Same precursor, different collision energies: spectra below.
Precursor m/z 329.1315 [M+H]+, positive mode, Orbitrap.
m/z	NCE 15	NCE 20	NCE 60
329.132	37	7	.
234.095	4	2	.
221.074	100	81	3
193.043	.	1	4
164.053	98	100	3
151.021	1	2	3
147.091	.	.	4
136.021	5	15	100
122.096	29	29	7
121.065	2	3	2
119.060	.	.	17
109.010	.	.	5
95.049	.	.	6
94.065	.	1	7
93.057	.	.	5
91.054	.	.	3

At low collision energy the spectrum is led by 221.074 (C11H13N2OS+); at high energy, 136.021 (C7H6NS+) takes over.
Q: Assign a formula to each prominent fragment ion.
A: 221.074 C11H13N2OS+, 164.053 C9H10NS+, 136.021 C7H6NS+, 122.096 C8H12N+
Q: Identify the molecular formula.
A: C18H20N2O2S
Q: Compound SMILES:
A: CCN(C(=S)NC(=O)COc1ccc(C)cc1)c1ccccc1
Q: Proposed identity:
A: N-[ethyl(phenyl)carbamothioyl]-2-(4-methylphenoxy)acetamide
